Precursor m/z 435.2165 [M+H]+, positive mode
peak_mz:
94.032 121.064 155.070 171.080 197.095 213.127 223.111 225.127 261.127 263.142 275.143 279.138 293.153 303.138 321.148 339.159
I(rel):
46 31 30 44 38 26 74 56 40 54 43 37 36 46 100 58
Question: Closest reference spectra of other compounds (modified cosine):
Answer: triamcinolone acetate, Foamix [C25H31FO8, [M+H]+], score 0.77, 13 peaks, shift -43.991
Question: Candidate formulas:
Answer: C24H31FO6 (-2.9 ppm), C19H35Cl2F3N2O (+3.2 ppm), C17H32Cl2N8O (+3.7 ppm), C25H35FOS2 (-4.9 ppm); 73 CHNOPSFCl formulas within 5 ppm
Question: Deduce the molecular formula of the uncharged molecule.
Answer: C24H31FO6
Question: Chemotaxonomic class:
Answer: Lipids and lipid-like molecules > Steroids and steroid derivatives > Hydroxysteroids
Question: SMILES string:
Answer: CC1(C)OC2CC3C4CC(F)C5=CC(=O)C=CC5(C)C4C(O)CC3(C)C2(C(=O)CO)O1
Question: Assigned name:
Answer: flunisolide
Question: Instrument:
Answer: Orbitrap ID-X
Question: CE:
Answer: NCE 20
